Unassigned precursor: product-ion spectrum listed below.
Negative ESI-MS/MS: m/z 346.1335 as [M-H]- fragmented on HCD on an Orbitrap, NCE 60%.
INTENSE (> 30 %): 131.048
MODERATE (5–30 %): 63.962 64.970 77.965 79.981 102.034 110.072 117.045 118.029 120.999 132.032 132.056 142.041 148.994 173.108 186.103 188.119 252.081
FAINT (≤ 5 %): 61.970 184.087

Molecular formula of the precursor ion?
C16H20N5O2S-
Assigned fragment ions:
252.081 C11H14N3O2S-; 173.108 C11H13N2-; 120.999 C6H3NS-; 117.045 C7H5N2-; 102.034 C7H4N-; 79.981 H2NO2S-; 64.970 HO2S-; 63.962 O2S-
Neutral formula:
C16H21N5O2S
Which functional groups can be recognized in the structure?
aniline nitrogen; nitrile; sulfonamide; benzene ring; pyrazole
Please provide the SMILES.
CCCCNc1cc(C#N)ccc1S(=O)(=O)NCCc1cn[nH]c1
